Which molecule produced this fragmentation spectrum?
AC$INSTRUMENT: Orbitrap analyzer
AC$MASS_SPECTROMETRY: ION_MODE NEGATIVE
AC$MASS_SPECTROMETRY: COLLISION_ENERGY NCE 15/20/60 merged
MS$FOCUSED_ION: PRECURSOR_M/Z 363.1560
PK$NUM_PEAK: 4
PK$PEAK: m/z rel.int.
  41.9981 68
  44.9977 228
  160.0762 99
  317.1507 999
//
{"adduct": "[M+HCOO]-", "formula": "C17H22N2O4", "smiles": "c1ccc(C(=O)NC2(CO)CCOCC2)cc1N1CCCC1=O"}
